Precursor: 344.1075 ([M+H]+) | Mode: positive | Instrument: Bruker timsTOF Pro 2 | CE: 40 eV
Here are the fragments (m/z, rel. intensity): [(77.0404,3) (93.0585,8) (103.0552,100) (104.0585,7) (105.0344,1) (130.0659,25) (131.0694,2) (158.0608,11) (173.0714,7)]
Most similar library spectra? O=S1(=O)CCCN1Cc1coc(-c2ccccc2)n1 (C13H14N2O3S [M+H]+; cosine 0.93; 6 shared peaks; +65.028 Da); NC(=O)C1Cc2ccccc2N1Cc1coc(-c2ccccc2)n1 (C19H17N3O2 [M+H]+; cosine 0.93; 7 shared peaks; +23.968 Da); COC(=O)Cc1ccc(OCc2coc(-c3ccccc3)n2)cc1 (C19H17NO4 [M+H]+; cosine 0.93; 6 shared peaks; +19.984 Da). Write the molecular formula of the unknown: C17H17N3O3S. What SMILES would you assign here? CS(=O)(=O)N(Cc1ccccn1)Cc1coc(-c2ccccc2)n1.
